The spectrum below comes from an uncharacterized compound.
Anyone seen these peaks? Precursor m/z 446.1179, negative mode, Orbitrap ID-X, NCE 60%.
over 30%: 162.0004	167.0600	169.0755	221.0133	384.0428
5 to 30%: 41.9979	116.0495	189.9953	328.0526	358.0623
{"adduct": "[M-H]-", "formula": "C24H21N3O4S", "smiles": "CCOc1c(C(=O)OC)sc2ccc(NC(=O)c3[nH]nc4c3CCc3ccccc3-4)cc12", "name": "METHYL 5-{1H,4H,5H-BENZO[G]INDAZOLE-3-AMIDO}-3-ETHOXY-1-BENZOTHIOPHENE-2-CARBOXYLATE"}
